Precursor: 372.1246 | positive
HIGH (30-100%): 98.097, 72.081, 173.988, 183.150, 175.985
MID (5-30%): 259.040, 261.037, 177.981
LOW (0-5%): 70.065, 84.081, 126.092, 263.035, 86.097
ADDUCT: [M+H]+
NEUTRAL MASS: 371.1167
FORMULA: C17H23Cl2N3O2
PRECURSOR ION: C17H24Cl2N3O2+
RDBE: 7
GROUPS: amide, tertiary amine, benzene ring, piperidine, aryl chloride
SMILES: CCN(CC(=O)Nc1cc(Cl)ccc1Cl)CC(=O)N1CCCCC1
INSTRUMENT: Bruker timsTOF Pro 2
COLLISION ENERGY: 40 eV
CCS: 192.9
